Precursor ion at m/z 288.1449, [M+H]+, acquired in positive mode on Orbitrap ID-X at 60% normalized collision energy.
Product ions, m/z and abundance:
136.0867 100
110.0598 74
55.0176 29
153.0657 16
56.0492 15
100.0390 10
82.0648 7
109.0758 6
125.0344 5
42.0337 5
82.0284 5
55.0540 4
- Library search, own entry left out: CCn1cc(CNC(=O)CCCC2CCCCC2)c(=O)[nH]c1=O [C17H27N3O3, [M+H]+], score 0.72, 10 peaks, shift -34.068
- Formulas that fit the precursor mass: C14H25NOS2 (-0.5 ppm), C9H18ClN9 (+0.9 ppm), C14H17N5O2 (-2.1 ppm), C9H17F4N5O (+2.4 ppm); 9 CHNOPSFCl formulas within 5 ppm
- Which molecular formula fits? C14H17N5O2
- Determine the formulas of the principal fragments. 153.0657 C7H9N2O2+; 136.0867 C7H10N3+; 125.0344 C5H5N2O2+; 109.0758 C6H9N2+
- Tentative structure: CCn1cc(CNc2ncnc3c2CCC3)c(=O)[nH]c1=O
- Title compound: 5-[({5H,6H,7H-cyclopenta[d]pyrimidin-4-yl}amino)methyl]-1-ethyl-1,2,3,4-tetrahydropyrimidine-2,4-dione
